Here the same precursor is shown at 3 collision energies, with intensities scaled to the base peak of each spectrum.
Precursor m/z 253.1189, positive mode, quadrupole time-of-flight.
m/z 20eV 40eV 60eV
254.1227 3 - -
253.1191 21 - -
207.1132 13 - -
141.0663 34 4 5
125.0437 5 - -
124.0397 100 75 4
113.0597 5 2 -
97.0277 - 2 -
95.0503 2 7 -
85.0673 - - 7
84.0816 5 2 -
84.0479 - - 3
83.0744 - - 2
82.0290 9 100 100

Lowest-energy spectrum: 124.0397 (C6H6NO2+) on top. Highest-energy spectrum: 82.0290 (C4H4NO+) on top.
1. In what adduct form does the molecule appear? [M+H]+
2. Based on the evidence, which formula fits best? C12H16N2O4
3. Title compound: 2-[(3,5-dimethyl-1,2-oxazol-4-yl)formamido]-4-methylpent-4-enoic acid
4. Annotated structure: C(=O)(O)C(CC(=C)C)NC(=O)c1c(C)noc1C
